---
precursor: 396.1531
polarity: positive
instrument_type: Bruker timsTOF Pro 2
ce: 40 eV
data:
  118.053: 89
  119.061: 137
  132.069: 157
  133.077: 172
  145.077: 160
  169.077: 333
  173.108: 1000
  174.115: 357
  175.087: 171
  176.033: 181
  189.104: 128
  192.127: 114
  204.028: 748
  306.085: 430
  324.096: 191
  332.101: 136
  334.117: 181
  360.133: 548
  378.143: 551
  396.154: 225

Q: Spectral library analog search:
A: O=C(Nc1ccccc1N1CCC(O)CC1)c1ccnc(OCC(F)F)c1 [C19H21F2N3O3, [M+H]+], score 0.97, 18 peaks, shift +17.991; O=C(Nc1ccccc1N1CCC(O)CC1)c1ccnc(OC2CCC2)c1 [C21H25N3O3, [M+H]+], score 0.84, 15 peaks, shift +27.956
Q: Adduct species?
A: [M+H]+
Q: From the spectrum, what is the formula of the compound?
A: C19H20F3N3O3
Q: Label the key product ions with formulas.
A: 378.143 C19H19F3N3O2+; 360.133 C19H17F3N3O+; 334.117 C17H15F3N3O+; 324.096 C15H13F3N3O2+; 306.085 C15H11F3N3O+; 204.028 C8H5F3NO2+; 176.033 C7H5F3NO+; 174.115 C11H14N2+
Q: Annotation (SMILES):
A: O=C(Nc1ccccc1N1CCC(O)CC1)c1ccnc(OCC(F)(F)F)c1
